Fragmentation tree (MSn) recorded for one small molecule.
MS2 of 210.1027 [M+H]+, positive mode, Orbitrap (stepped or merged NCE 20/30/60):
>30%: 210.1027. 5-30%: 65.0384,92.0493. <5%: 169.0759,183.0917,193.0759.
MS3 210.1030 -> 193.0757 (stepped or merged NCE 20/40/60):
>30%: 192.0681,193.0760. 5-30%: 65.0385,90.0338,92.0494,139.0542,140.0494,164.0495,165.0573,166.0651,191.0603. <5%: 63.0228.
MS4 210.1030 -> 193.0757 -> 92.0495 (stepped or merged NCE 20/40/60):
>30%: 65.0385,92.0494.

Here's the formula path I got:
C13H12N3+ -(H3N)-> C13H9N2+ -(C7H3N)-> C6H6N+
FORMULA	C13H11N3
SMILES	Nc1ccccc1-c1nc2ccccc2[nH]1
